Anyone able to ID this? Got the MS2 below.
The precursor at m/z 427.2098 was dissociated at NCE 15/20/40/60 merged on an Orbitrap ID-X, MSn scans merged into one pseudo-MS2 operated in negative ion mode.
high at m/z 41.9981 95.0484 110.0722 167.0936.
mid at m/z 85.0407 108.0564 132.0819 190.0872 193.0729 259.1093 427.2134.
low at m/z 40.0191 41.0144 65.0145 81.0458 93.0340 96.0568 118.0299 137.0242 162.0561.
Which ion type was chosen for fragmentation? [M-H]-. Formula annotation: C21H28N6O4. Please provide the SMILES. CNC(=O)Cn1nc(NC(=O)NC(C)c2ccc(OCC(=O)NC3CC3)cc2)cc1C.
